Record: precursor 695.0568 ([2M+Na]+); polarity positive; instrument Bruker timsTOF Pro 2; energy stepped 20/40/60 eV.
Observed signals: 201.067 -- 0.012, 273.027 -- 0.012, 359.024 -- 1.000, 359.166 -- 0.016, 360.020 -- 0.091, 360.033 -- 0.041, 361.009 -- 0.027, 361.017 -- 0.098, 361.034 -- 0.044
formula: C13H12N4O3S2
fragments: 359.024 C13H12N4NaO3S2+
